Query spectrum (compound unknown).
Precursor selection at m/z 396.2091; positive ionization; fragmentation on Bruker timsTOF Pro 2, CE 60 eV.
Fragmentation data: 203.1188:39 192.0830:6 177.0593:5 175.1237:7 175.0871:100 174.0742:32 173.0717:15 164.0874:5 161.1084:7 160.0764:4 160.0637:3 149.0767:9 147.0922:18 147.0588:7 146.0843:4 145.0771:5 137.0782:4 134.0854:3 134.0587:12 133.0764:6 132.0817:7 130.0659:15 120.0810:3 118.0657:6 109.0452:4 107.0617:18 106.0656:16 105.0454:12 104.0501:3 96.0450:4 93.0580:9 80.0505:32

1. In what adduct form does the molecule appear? [M+H]+
2. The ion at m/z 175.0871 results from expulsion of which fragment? C13H16FNO
3. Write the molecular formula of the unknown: C23H26FN3O2
4. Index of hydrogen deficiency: 12
5. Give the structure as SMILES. CCN1C(=O)CCC(C(=O)N2CCc3cc(F)cc(C)c3C2)C1c1ccncc1
